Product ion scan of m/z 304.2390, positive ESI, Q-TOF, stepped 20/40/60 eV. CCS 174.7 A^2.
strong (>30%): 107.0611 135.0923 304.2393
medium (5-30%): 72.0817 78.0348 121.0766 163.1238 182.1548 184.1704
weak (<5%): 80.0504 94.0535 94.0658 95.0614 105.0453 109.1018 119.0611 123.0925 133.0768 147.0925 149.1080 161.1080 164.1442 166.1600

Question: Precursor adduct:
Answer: [M+H]+
Question: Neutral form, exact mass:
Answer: 303.2311
Question: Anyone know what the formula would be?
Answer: C18H29N3O
Question: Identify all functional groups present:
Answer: alcohol; tertiary amine; aniline nitrogen; pyridine
Question: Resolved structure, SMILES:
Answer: OC(CN1CCCN(c2ccccn2)CC1)C1CCCCC1
